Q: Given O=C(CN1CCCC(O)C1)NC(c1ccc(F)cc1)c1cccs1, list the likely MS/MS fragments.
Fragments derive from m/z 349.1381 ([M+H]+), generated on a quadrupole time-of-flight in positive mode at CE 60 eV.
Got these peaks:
127.0555 13
133.0457 5
146.0536 19
147.0614 65
171.0273 21
189.0177 14
190.0253 15
191.0337 100
Ion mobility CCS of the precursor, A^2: 188.1
